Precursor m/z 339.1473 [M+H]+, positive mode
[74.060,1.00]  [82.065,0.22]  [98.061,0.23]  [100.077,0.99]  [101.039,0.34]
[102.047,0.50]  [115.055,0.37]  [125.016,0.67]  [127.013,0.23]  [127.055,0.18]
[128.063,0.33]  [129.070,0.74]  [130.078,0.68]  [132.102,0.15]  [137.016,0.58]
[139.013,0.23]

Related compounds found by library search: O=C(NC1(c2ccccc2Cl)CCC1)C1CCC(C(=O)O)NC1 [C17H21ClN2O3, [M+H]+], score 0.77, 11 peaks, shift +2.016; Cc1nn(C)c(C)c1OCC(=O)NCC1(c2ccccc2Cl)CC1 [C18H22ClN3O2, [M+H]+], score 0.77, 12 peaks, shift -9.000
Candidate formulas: C17H23ClN2O3 (+0.9 ppm), C15H22N4O3S (-3.7 ppm), C12H19N8O2P (+9.4 ppm); 51 CHNOPSFCl formulas within 10 ppm
Assigned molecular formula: C17H23ClN2O3
List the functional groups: methoxy, urea, benzene ring, morpholine, aryl chloride
Q: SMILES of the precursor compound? COCC1CN(C(=O)NCC2(c3ccc(Cl)cc3)CC2)CCO1
Which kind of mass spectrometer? Bruker timsTOF Pro 2
Collision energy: 60 eV
Collision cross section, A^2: 173.3
